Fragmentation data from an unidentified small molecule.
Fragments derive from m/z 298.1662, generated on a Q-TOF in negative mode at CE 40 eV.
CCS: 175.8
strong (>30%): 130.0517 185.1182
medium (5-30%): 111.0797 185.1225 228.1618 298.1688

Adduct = [M-H]-
Formula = C15H25NO5
Smiles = CC(OC1CCCCCC1)C(=O)N1CCOC(C(=O)O)C1
